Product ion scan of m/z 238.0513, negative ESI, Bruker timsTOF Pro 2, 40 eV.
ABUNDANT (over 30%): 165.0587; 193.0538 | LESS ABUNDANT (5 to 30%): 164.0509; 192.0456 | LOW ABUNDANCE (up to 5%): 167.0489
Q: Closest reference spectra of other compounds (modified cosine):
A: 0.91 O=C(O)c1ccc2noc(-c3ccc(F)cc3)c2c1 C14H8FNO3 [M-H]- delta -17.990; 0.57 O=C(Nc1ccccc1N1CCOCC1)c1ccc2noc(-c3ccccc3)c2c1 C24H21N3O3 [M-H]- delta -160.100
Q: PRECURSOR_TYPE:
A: [M-H]-
Q: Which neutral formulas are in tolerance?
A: C14H9NO3 (+1.4 ppm), C12H11F2NS (+2.3 ppm), C8H15Cl2N3O (-2.7 ppm), C6H13N3O5S (+4.1 ppm), C9H18ClNS2 (+6.9 ppm); 18 CHNOPSFCl formulas within 10 ppm
Q: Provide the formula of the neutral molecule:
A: C14H9NO3
Q: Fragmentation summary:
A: 193.0538 C13H7NO-, 192.0456 C13H6NO-, 165.0587 C12H7N-
Q: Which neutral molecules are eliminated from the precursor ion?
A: CH2O2 (formic acid (or H2O + CO)) to 192.0456
Q: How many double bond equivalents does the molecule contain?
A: 11
Q: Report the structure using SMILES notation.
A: o1nc2ccc(C(=O)O)cc2c1-c1ccccc1
